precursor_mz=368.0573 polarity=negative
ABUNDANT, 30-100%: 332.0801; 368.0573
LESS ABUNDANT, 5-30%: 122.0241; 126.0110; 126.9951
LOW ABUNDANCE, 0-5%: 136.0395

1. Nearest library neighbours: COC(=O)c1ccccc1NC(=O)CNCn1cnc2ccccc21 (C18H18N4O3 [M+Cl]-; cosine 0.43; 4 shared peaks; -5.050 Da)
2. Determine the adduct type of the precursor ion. [M+Cl]-
3. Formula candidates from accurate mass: C16H16ClN3O3 (-0.4 ppm), C10H16F4N3O3P (+4.1 ppm), C10H20FNO8S (-4.4 ppm); 33 CHNOPSFCl formulas within 5 ppm
4. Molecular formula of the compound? C16H16ClN3O3
5. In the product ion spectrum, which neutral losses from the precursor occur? ClH (hydrogen chloride) to 332.0801
6. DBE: 10
7. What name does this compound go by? N-{2-[2-(2-Chloro-phenoxy)-acetylamino]-ethyl}-nicotinamide
8. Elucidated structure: O=C(COc1ccccc1Cl)NCCNC(=O)c1cccnc1
9. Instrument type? Orbitrap ID-X
10. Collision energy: NCE 15/20/60 merged
